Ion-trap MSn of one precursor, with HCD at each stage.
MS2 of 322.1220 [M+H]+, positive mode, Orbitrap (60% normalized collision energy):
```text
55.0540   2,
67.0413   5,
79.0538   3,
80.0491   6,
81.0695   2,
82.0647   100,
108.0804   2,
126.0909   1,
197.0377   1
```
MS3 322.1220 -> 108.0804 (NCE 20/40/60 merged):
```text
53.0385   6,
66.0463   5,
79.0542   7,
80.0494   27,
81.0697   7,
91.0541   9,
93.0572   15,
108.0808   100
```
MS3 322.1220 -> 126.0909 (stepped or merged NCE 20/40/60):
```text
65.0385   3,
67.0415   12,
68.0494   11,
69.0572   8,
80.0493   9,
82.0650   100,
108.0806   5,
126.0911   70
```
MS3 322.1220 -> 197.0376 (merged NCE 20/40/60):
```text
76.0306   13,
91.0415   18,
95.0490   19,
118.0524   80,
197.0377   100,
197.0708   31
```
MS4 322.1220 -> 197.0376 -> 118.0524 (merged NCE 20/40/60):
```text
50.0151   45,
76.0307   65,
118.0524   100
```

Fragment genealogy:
C15H20N3O3S+ -(C7H11NO)-> C8H9N2O2S+ -(CH3O2S)-> C7H6N2+
1. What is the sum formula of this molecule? C15H19N3O3S
2. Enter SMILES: CS(=O)(=O)c1ccc(-c2noc(CCC3CCNC3)n2)cc1
